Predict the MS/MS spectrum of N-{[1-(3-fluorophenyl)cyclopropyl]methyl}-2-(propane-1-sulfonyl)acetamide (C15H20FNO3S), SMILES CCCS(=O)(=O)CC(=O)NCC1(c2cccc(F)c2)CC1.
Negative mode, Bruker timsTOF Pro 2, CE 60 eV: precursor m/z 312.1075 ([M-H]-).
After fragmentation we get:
+++ over 30%	63.963 [O2S-], 78.987 [CH3O2S-]
++ 5 to 30%	77.978 [CH2O2S-], 162.073 [C10H9FN-]
+ up to 5%	93.001 [C2H5O2S-], 162.069
